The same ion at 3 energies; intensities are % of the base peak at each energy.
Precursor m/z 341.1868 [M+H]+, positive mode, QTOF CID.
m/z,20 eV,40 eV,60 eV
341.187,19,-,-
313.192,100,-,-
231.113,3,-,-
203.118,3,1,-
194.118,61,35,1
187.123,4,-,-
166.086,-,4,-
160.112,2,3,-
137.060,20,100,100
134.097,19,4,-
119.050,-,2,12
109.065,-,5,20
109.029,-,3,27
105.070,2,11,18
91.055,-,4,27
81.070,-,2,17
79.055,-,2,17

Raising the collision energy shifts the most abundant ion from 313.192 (C19H25N2O2+) to 137.060 (C8H9O2+).
Q: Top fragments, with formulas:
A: 313.192 C19H25N2O2+; 194.118 C11H16NO2+; 137.060 C8H9O2+; 134.097 C9H12N+; 119.050 C8H7O+; 109.065 C7H9O+; 105.070 C8H9+; 91.055 C7H7+
Q: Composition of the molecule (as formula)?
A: C20H24N2O3
Q: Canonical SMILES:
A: CC(C)c1ccoc1C(=O)N1CCCNC(=O)C1Cc1ccccc1
